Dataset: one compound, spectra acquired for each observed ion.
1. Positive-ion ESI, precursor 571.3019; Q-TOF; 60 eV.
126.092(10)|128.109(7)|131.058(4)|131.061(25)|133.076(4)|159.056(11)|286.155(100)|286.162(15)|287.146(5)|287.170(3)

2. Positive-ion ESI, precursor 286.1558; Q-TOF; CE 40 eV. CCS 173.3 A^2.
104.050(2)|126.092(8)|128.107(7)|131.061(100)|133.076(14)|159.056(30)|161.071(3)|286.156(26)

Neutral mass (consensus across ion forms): 285.1473 from 571.3019 as [2M+H]+, 285.1485 from 286.1558 as [M+H]+
formula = C16H19N3O2
fragments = from the [2M+H]+ precursor, 286.155 C16H20N3O2+; 159.056 C9H7N2O+; 133.076 C8H9N2+; 131.061 C8H7N2+; 126.092 C7H12NO+
smiles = C(C(=O)N1CCOC2CCCC21)c1c[nH]c2ncccc12
